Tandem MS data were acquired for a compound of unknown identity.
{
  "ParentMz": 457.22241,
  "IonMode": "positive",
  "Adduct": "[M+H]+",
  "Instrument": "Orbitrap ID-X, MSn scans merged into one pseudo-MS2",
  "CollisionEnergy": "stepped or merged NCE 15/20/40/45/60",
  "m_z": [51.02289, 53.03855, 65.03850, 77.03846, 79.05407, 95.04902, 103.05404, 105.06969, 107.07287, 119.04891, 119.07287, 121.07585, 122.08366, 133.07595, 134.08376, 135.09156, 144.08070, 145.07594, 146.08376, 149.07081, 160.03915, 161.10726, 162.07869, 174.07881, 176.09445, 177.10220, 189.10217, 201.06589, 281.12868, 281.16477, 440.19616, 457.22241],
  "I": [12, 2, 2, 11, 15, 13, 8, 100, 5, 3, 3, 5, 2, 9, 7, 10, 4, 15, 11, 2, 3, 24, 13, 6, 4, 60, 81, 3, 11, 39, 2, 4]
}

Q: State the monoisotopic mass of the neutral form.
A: 456.2161
Q: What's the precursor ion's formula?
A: C27H29N4O3+
Q: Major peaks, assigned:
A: 189.10217 C11H13N2O+; 177.10220 C10H13N2O+; 105.06969 C8H9+
Q: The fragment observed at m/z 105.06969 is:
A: C8H9+
Q: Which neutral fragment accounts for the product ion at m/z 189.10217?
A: C16H16N2O2
Q: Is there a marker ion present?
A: 77.03846 = phenyl
Q: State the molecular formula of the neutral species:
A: C27H28N4O3
Q: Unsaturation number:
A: 16
Q: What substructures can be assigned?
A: amide; lactam; urea; benzene ring
Q: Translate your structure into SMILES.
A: Cc1ccc(CNC(=O)c2cccc(CNC(=O)Nc3ccc4c(c3)CCC(=O)N4C)c2)cc1
